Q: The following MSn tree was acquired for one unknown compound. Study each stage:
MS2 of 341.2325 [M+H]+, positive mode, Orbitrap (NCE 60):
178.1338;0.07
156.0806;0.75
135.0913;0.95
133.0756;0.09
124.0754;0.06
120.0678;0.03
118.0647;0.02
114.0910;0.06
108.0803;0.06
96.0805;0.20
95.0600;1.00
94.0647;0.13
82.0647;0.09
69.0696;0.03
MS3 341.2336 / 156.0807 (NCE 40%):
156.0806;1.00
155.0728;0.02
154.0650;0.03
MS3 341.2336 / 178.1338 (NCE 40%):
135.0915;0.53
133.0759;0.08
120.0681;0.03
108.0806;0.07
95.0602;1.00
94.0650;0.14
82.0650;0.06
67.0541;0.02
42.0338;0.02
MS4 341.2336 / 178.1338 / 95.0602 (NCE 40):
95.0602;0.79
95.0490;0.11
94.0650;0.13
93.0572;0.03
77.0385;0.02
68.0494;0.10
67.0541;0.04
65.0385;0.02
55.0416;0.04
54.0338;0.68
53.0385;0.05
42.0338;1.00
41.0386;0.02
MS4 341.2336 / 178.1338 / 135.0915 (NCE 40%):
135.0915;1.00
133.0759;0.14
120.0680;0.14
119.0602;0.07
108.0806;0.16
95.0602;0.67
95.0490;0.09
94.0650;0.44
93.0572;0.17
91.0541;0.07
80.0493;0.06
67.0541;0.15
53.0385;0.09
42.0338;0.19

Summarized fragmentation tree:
C20H29N4O+, minus C9H19N3O gives C11H10N+
C20H29N4O+, minus C10H13NO gives C10H16N3+, minus C5H9N gives C5H7N2+
C20H29N4O+, minus C10H13NO gives C10H16N3+, minus C2H5N gives C8H11N2+
{"formula": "C20H28N4O", "smiles": "c1cccc(NC(=O)CN2CCC(Cc3cnn(C)c3)C2)c1C(C)C"}
